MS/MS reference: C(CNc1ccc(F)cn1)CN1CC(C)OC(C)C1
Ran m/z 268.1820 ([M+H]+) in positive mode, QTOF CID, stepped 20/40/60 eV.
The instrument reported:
Intense: m/z 125.052; 153.083
Moderate: m/z 96.025; 268.183
Faint: m/z 98.041; 128.108
